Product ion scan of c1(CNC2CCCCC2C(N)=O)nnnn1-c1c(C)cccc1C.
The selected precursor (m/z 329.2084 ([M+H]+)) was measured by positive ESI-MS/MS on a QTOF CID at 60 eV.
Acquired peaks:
mass:
159.093, 138.092, 126.091, 117.058, 110.097, 109.065, 103.054, 95.086, 95.049, 93.070, 91.054, 83.085, 81.070, 79.054, 77.038, 67.054
Abundance:
2, 4, 3, 2, 20, 5, 2, 7, 10, 7, 5, 3, 100, 36, 10, 3
label:
-, C8H12NO+, C7H12NO+, -, C7H12N+, C7H9O+, C8H7+, C7H11+, C6H7O+, C7H9+, C7H7+, C6H11+, C6H9+, C6H7+, C6H5+, C5H7+
